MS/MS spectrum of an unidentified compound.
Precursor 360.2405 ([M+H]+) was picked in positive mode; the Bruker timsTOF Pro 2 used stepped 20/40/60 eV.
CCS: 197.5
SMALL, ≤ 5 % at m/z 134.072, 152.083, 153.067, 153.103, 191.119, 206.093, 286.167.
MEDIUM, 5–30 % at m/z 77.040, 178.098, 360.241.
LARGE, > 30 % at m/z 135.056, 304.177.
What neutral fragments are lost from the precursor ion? C4H8 (butene) to 304.177
Candidate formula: C19H29N5O2
Write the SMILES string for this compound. CC(C)(C)n1nc(C(=O)NC(C)c2nc(C(C)(C)C)no2)cc1C1CC1
